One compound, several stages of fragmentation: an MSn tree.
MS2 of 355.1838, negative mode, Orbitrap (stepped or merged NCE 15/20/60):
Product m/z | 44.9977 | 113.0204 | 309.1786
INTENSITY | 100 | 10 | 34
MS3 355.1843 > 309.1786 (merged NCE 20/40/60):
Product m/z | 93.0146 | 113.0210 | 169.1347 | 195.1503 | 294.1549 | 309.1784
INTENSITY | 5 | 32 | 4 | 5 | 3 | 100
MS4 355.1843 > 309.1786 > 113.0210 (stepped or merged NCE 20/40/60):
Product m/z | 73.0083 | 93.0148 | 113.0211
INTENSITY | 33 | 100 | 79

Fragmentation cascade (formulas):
C18H25F2N2O3- -(CH2O2)-> C17H23F2N2O- -(C11H20N2O)-> C6H3F2-
1. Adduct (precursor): [M+HCOO]-
2. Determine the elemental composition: C17H24F2N2O
3. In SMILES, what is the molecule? CC(NC(=O)C(N)CC1CCCCC1)c1ccc(F)c(F)c1
